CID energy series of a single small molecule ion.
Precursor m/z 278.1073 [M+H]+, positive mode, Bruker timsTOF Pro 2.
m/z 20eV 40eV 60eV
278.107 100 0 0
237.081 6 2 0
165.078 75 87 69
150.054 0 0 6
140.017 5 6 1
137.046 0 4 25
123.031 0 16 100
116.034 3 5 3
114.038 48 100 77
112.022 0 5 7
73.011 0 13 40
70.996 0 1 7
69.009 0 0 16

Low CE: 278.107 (C12H16N5OS+) most intense. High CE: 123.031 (C4H3N4O+) most intense.
- Neutral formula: C12H15N5OS
- Structure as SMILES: Cc1nc(C)c(C(=O)Nc2nnc3n2CCCC3)s1
